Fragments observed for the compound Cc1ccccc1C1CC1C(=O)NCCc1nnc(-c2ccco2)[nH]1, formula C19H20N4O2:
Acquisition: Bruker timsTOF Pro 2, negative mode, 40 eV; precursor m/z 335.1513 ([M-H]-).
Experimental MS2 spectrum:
79.0183:24 94.0305:58 120.0571:614 132.0560:23 133.0278:21 147.0440:116 148.0517:999 149.0838:60 160.0517:111 177.0782:866 335.1516:131
